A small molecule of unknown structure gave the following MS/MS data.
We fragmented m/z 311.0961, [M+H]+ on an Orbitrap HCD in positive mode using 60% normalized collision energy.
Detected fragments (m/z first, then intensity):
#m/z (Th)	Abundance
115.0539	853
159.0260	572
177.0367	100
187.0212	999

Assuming [M+H]+, subtracting the adduct gives 311.0961 - 1.0073 = 310.0888 Da for the neutral.
formula_candidates=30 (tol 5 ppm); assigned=C16H14N4OS; error=0.0 ppm; rdbe=12
Peak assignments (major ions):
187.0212 C11H7OS+, loss of C5H8N4
159.0260 C10H7S+, loss of C6H8N4O
Annotation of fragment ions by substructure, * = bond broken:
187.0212 *C(=O)c1ccc(-c2ccsc2)cc1
159.0260 *c1ccc(-c2ccsc2)cc1
Pretty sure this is O=C(c1ccc(-c2ccsc2)cc1)N1CC(n2nccn2)C1 - formula checks out as C16H14N4OS.
